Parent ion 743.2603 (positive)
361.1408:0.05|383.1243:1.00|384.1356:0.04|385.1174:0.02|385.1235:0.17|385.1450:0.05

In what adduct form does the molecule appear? [2M+Na]+. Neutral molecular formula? C18H21ClN4O2. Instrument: Bruker timsTOF Pro 2. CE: 20 eV. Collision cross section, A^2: 247.6.
